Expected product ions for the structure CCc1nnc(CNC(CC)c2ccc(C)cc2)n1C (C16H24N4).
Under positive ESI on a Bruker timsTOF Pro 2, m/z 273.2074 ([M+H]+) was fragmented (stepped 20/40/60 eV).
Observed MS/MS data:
70.0655=38 | 71.0604=30 |
77.0386=55 | 79.0542=46 |
97.0634=131 | 103.0543=30 |
105.0701=564 | 112.0871=999 |
124.0874=203 | 133.1015=175 |
141.1137=425 | 273.2079=143
CCS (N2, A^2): 162.4
